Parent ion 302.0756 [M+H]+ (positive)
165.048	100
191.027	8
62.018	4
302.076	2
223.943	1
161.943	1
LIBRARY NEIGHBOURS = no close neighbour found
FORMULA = C15H12FN3OS
SMILES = Cc1ccc2nc(NC(=O)Nc3ccc(F)cc3)sc2c1
NAME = 1-(4-fluorophenyl)-3-(6-methyl-1,3-benzothiazol-2-yl)urea
INSTRUMENT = Orbitrap ID-X
COLLISION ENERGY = NCE 30
